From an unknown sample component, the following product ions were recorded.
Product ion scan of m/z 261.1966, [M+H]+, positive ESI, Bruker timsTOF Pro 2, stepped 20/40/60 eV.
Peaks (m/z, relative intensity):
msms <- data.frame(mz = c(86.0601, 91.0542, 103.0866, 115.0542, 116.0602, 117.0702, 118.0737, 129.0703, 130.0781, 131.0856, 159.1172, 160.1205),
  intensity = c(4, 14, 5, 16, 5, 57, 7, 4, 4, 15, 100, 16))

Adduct [M+H]+ -> M = 261.1966 - 1.0073 = 260.1893 Da
Entry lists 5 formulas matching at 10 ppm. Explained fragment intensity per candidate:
C16H24N2O +1.8 ppm, 89%
C13H25FN2O2 -2.6 ppm, 13%
C9H21FN8 +7.7 ppm, 50%
Most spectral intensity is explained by C16H24N2O; it sits at +1.8 ppm with RDBE 6.
Interpreting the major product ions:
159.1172 C12H15+, loss of C4H10N2O
131.0856 C10H11+, loss of C6H14N2O
117.0702 C9H9+, loss of C7H16N2O
115.0542 C9H7+, loss of C7H18N2O
91.0542 C7H7+, loss of C9H18N2O; benzyl/tropylium
Putative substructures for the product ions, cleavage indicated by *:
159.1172 *C(C)c1ccc2c(c1)CCCC2
131.0856 *c1ccc2c(c1)CCCC2
Correct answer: CC(CN)C(=O)NC(C)c1ccc2c(c1)CCCC2 with formula C16H24N2O
